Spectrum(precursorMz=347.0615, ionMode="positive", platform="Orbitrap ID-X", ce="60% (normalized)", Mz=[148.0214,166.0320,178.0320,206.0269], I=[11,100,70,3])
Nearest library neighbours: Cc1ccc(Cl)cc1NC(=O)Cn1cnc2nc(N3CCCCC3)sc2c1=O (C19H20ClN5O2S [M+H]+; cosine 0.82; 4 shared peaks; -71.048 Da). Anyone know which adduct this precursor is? [M+H]+. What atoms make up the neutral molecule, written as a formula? C17H15ClN2O2S. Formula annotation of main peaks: 206.0269 C10H8NO2S+, 178.0320 C9H8NOS+, 166.0320 C8H8NOS+, 148.0214 C8H6NS+. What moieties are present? amide; benzene ring; pyridine; thiophene; aryl chloride. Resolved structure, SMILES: c1(=O)c2cc(C)sc2ccn1CC(=O)Nc1cc(Cl)ccc1C.
